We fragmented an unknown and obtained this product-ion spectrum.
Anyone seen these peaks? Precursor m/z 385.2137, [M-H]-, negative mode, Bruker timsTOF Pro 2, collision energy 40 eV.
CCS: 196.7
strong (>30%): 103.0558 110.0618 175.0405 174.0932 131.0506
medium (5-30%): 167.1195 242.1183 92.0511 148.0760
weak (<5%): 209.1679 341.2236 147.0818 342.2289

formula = C22H30N2O4
name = 4-[4-(3-methylpiperidine-1-carbonyl)piperidin-1-yl]-4-oxo-2-phenylbutanoic acid
smiles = CC1CCCN(C(=O)C2CCN(C(=O)CC(C(=O)O)c3ccccc3)CC2)C1
